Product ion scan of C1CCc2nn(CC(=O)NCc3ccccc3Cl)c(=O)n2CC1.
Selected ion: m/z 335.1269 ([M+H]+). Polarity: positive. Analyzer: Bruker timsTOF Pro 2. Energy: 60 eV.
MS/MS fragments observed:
dominant, >30%:
96.0808,125.0155
intermediate, 5-30%:
69.0698,89.0385,98.9998,166.0978
minor, <5%:
79.0545
CCS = 179.9
